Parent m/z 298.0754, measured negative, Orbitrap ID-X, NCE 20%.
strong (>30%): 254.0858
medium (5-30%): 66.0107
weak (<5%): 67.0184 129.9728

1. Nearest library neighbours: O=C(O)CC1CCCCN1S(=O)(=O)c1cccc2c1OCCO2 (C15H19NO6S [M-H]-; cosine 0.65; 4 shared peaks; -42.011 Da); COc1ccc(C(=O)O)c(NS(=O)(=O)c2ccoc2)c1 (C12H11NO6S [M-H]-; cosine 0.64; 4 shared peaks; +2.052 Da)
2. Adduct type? [M-H]-
3. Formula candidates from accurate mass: C13H17NO5S (-0.2 ppm), C16H14ClN3O (+0.5 ppm), C8H16Cl2FN7 (-0.5 ppm), C10H18FNO6S (-4.0 ppm); 18 CHNOPSFCl formulas within 5 ppm
4. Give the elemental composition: C13H17NO5S
5. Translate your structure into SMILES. CC(C1CC1)N(C1CC1)S(=O)(=O)c1occc1C(=O)O
